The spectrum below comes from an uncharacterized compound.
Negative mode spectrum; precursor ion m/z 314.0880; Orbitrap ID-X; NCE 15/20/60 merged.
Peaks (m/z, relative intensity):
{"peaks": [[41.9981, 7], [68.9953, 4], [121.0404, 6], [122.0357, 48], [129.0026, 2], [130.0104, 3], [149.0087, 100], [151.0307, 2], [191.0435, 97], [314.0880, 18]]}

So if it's [M-H]-, the molecule itself is 314.0880 + 1.0073 = 315.0953 Da.
Elemental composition C12H12F3N5O2 (+3.1 ppm, RDBE 8), picked from 25 formulas within 5 ppm.
Formulas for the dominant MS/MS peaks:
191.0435 C7H6F3N2O-, loss of C5H5N3O
122.0357 C5H4N3O-, loss of C7H7F3N2O
121.0404 C6H5N2O-, loss of C6H6F3N3O
68.9953 CF3-, loss of C11H11N5O2
41.9981 CNO-, loss of C11H11F3N4O; cyanate
We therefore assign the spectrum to Cc1cc(NC(=O)C(C)n2nc(C(F)(F)F)ccc2=O)n[nH]1, a compound of formula C12H12F3N5O2.
